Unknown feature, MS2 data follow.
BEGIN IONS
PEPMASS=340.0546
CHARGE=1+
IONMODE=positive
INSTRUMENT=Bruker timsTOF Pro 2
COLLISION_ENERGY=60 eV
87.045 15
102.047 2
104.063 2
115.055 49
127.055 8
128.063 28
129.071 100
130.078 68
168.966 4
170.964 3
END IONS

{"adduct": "[M+H]+", "neutral_mass": "339.0470", "precursor_ion": "C15H19BrNO3+", "fragments": "130.078 C10H10+, 129.071 C10H9+, 115.055 C9H7+", "formula": "C15H18BrNO3", "rdbe": "7", "groups": "amide; benzene ring; pyrrolidine; aryl bromide", "smiles": "O=C(C1COCCO1)N1CCCC1c1cccc(Br)c1"}
